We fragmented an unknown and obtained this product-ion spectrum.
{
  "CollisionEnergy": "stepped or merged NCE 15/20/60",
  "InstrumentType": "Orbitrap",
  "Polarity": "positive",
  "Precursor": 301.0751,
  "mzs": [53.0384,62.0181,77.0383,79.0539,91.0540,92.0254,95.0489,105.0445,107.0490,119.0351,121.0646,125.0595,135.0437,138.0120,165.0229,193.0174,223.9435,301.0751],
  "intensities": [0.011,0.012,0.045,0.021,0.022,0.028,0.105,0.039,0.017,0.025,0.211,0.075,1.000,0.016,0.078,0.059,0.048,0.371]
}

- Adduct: [M+H]+
- What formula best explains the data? C14H12N4O2S
- Structure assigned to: 1-(4-methoxyphenyl)-2-(7H-purin-6-ylsulfanyl)ethanone
- Deduced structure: COc1ccc(C(=O)CSc2ncnc3nc[nH]c23)cc1
